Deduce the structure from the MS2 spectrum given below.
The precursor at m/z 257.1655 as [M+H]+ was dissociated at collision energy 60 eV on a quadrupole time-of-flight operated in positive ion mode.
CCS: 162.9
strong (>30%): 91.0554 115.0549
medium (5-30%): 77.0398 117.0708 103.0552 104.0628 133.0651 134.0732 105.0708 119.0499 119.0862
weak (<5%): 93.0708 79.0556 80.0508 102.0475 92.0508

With [M+H]+ as the ion type, we get M = 257.1655 - 1.0073 = 256.1582.
Only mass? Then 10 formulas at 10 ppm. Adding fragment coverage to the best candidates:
C13H21FN2O2 -1.9 ppm, 65%
C16H20N2O +2.6 ppm, 100%
C6H18F2N8O +4.1 ppm, 82%
C9H17FN8 +8.6 ppm, 85%
Unlike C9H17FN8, C16H20N2O can explain m/z 119.0499, namely as C8H7O+.
Going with C16H20N2O here - most fragments fit it, +2.6 ppm off, RDBE 8.
Given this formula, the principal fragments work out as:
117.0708 C9H9+, loss of C7H12N2O
115.0549 C9H7+, loss of C7H14N2O
103.0552 C8H7+, loss of C8H14N2O
91.0554 C7H7+, loss of C9H14N2O; benzyl/tropylium
77.0398 C6H5+, loss of C10H16N2O; phenyl
Structure: N(CCc1cc(C)ccc1OC)Cc1ccncc1 (C16H20N2O).
